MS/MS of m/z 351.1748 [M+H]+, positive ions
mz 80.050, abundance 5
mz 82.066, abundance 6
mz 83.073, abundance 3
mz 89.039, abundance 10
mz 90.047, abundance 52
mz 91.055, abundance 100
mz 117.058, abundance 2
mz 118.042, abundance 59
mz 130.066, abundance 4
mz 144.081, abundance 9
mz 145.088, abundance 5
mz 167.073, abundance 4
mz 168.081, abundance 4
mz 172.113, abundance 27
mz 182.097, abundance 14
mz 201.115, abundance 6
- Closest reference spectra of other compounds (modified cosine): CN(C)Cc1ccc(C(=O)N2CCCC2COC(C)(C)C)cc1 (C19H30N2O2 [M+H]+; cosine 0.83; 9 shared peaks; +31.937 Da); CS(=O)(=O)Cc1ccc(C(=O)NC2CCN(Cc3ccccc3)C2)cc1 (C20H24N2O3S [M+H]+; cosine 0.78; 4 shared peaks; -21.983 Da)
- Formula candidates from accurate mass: C18H26N2O3S (+3.2 ppm), C16H23FN6S (-3.9 ppm), C12H26ClF3N4O2 (-6.0 ppm), C11H20F6N6 (+6.2 ppm), C20H27ClO3 (+7.6 ppm); 50 CHNOPSFCl formulas within 10 ppm
- Best-fit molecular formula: C18H26N2O3S
- Annotated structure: CS(=O)(=O)C1CCCN(C(=O)c2ccc(CN3CCCC3)cc2)C1
- Instrument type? Bruker timsTOF Pro 2
- CE: 60 eV
- Collision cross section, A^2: 178.3
